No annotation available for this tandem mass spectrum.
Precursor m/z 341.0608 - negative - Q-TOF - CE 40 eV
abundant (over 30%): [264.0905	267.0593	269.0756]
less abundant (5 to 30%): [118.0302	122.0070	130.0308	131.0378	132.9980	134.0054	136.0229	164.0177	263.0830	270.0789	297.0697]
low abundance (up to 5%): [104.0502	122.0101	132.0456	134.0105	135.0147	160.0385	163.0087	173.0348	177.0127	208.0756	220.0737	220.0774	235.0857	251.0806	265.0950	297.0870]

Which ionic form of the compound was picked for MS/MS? [M-H]-. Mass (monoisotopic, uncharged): 342.0674. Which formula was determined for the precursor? C17H13N2O4S-. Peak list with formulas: 269.0756 C15H13N2OS-, 267.0593 C15H11N2OS-, 264.0905 C16H12N2O2-. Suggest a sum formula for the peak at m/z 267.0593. C15H11N2OS-. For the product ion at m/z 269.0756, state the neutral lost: C2O3. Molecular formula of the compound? C17H14N2O4S. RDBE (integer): 12. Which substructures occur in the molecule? carboxylic acid, amide, lactam, thioether, benzene ring. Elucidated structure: O=C1CSc2ccc(C(=O)NCc3cccc(C(=O)O)c3)cc2N1.
